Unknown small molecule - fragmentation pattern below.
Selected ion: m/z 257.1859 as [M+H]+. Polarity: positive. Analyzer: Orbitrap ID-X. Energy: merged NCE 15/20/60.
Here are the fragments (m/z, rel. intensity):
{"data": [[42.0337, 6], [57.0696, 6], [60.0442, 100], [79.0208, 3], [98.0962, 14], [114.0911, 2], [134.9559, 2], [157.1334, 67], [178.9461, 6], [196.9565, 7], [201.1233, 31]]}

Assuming [M+H]+, subtracting the adduct gives 257.1859 - 1.0073 = 256.1786 Da for the neutral.
Which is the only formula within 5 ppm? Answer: C13H24N2O3 (-0.3 ppm, RDBE 3).
With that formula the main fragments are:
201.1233 C9H17N2O3+, loss of butene (C4H8)
157.1334 C8H17N2O+, loss of a Boc group, as isobutene + CO2 (C5H8O2)
98.0962 C6H12N+, loss of C7H13NO3
60.0442 C2H6NO+, loss of C11H19NO2
57.0696 C4H9+, loss of C9H16N2O3; butyl cation
42.0337 C2H4N+, loss of C11H21NO3
Output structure CC(C)(C)OC(=O)N1CCC2(CC1)CC(N)CO2, formula C13H24N2O3.
